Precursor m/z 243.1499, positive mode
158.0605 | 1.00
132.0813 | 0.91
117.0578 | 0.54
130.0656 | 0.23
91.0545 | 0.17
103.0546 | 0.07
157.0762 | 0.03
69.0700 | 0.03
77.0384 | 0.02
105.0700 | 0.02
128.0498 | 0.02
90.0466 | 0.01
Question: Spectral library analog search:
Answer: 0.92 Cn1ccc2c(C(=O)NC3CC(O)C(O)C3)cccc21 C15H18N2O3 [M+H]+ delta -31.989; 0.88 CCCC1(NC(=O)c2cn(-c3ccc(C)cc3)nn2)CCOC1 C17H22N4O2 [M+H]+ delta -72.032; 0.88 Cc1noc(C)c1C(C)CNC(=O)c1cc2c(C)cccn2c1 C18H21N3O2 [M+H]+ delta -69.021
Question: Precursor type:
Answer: [M+H]+
Question: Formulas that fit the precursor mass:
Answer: C7H20ClFN6 (+1.7 ppm), C12H19FN2O2 (-1.8 ppm), C15H18N2O (+2.9 ppm), C10H18F4N2 (+8.3 ppm); 8 CHNOPSFCl formulas within 10 ppm
Question: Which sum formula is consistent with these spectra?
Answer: C15H18N2O
Question: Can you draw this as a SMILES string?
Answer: Cn1cc(C(=O)NC2CCCC2)c2ccccc21
Question: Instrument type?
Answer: Bruker timsTOF Pro 2
Question: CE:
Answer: 40 eV
Question: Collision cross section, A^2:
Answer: 158.2
